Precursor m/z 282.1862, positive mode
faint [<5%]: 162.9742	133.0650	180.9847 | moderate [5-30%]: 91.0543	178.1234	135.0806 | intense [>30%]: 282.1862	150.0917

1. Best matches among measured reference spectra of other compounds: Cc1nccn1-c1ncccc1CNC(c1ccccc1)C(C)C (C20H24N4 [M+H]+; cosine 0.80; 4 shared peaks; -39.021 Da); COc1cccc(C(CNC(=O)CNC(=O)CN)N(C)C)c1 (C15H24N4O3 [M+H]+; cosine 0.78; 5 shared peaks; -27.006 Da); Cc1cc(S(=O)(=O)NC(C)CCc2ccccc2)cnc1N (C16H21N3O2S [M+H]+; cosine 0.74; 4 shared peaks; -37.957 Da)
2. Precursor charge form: [M+H-H2O]+
3. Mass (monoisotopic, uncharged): 299.1885
4. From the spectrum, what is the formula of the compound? C19H25NO2
5. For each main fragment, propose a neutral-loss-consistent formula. 178.1234 C11H16NO+, 150.0917 C9H12NO+, 135.0806 C9H11O+, 133.0650 C9H9O+, 91.0543 C7H7+
6. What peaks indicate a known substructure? 91.0543 = benzyl/tropylium
7. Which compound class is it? Phenylpropanes
8. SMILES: CC(CCc1ccccc1)NC(C)C(O)c1ccc(O)cc1
9. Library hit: Lopac-N-153
10. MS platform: Orbitrap ID-X
11. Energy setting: NCE 20
